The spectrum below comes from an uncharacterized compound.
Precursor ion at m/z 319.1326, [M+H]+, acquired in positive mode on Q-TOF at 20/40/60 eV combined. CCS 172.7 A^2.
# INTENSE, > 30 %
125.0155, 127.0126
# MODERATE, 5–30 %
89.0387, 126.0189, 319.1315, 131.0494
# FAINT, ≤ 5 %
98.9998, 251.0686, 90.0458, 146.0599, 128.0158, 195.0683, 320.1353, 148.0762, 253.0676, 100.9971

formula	C16H19ClN4O
smiles	Cc1n[nH]nc1C(=O)N(Cc1ccccc1Cl)C1CCCC1
